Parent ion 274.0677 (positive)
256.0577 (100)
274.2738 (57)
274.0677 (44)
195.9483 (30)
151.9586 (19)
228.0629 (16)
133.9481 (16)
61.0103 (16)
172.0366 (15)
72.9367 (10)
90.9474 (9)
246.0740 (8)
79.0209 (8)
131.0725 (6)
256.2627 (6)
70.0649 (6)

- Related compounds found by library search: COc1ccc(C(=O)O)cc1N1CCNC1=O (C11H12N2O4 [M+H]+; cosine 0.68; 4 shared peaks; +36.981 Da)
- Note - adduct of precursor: [M+H]+
- Chemical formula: C12H10F3NO3
- What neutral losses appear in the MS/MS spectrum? H2O (water) to 256.0577; CO (carbon monoxide) to 246.0740; CH2O2 (formic acid (or H2O + CO)) to 228.0629
- Informative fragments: 70.0649 = pyrrolinium (proline/pyrrolidine immonium)
- 2D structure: O=C1CCCN1c1cc(C(=O)O)cc(C(F)(F)F)c1
- Instrument: Orbitrap ID-X
- Energy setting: NCE 20/30/60 merged
